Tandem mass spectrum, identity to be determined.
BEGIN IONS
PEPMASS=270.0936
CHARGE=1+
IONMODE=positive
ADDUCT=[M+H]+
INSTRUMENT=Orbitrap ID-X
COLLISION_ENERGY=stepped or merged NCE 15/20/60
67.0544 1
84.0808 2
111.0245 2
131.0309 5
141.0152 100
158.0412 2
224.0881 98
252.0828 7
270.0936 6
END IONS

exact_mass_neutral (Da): 269.0863
Q: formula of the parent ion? C13H14F2NO3+
Identify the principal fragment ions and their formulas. 252.0828 C13H12F2NO2+; 224.0881 C12H12F2NO+; 141.0152 C7H3F2O+
Assign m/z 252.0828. C13H12F2NO2+
What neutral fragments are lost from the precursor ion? H2O (water) to 252.0828; CH2O2 (formic acid (or H2O + CO)) to 224.0881
Determine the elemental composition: C13H13F2NO3
Sum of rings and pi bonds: 7
Which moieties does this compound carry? carboxylic acid, amide, benzene ring, aryl fluoride
Output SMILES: O=C(NC1(C(=O)O)CCCC1)c1cc(F)ccc1F
